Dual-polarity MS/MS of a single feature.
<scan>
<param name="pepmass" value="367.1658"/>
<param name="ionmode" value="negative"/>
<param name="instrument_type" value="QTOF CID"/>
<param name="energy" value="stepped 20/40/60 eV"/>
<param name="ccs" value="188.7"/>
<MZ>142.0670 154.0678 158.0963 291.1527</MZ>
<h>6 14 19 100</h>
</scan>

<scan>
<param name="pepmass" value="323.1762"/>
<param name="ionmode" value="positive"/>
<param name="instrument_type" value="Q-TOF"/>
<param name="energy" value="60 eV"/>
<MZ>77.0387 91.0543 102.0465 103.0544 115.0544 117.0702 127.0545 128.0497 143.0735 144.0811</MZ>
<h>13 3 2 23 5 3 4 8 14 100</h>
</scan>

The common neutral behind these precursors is 322.1676 from 367.1658 as [M+HCOO]-; 322.1689 from 323.1762 as [M+H]+.
formula: C20H22N2O2
fragments: from the [M+HCOO]- precursor, 291.1527 C19H19N2O-, 158.0963 C11H12N-, 154.0678 C11H8N-, 142.0670 C10H8N-
smiles: Cn1cc(CCC(=O)NC(CO)c2ccccc2)c2ccccc21
